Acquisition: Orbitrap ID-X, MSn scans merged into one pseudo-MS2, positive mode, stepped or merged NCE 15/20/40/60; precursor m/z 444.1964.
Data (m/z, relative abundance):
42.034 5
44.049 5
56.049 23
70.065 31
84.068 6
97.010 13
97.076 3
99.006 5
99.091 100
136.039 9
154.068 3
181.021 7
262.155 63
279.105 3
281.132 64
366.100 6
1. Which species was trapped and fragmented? [M+H]+
2. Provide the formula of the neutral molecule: C21H23F2N7O2
3. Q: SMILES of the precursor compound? C1CN(C(=O)Nc2ccccc2OCC)CCN1Cc1nnnn1-c1ccc(F)c(F)c1
